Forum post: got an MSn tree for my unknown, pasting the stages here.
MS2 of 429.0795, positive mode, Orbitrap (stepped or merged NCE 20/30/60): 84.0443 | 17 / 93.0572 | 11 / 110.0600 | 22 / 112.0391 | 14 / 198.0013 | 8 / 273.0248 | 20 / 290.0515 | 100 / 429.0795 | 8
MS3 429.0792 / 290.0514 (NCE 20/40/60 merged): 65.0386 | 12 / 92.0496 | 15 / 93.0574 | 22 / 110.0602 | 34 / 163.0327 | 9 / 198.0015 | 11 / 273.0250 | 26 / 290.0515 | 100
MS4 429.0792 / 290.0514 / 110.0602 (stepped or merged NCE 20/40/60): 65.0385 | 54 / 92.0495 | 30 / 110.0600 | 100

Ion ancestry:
C20H18ClN4O3S+, minus C6H5NO3 gives C14H13ClN3S+
Adduct	[M+H]+
Formula	C20H17ClN4O3S
Smiles	Cc1c(Cl)ccc2sc(N(Cc3ccccn3)C(=O)CN3C(=O)CCC3=O)nc12
